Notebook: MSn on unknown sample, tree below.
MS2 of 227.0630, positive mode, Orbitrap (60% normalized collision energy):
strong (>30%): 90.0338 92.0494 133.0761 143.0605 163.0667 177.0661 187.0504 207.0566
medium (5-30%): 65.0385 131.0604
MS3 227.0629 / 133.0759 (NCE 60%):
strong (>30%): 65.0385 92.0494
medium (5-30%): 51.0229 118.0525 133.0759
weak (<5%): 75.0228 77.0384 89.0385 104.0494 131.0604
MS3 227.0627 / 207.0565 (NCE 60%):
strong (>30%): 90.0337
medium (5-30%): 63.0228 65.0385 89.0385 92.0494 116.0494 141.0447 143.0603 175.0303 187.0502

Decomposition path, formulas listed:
C10H9F2N2O2+, minus C2F2O2 gives C8H9N2+
C10H9F2N2O2+, minus FH gives C10H8FN2O2+
adduct	[M+H]+
formula	C10H8F2N2O2
smiles	Cn1c(C(F)F)nc2cc(C(=O)O)ccc21
